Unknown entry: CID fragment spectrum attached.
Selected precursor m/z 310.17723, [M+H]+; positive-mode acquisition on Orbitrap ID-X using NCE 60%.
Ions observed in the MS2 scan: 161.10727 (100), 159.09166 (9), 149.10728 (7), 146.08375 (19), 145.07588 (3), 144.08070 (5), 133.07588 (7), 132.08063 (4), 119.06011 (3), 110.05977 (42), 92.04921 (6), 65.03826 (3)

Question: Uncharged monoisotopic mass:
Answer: 309.1702
Question: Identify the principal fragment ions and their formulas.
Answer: 161.10727 C10H13N2+, 159.09166 C10H11N2+, 146.08375 C9H10N2+
Question: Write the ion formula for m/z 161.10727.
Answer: C10H13N2+
Question: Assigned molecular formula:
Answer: C16H19N7
Question: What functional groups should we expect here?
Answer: pyridine, pyrrolidine, imidazole, pyrimidine
Question: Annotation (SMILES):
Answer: Cn1cnc2c(NCc3cccnc3N3CCCC3)ncnc21
